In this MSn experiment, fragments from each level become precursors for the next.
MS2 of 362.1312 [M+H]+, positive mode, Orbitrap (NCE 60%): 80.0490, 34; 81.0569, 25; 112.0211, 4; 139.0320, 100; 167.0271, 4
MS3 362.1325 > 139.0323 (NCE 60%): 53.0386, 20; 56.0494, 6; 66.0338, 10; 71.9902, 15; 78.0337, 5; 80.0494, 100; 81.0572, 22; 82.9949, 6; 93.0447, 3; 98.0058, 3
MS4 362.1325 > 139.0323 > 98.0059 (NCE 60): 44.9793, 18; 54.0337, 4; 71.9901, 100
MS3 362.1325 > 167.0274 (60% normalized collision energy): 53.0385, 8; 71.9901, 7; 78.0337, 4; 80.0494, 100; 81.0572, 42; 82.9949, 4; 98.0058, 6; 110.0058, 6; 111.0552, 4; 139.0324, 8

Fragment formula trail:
C21H20N3OS+ -(C15H13NO)-> C6H7N2S+ -(C2H3N)-> C4H4NS+
C21H20N3OS+ -(C14H13N)-> C7H7N2OS+
Question: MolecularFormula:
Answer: C21H19N3OS
Question: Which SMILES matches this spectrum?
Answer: Cc1ccnc(SCC(=O)N2c3ccccc3CCc3ccccc32)n1
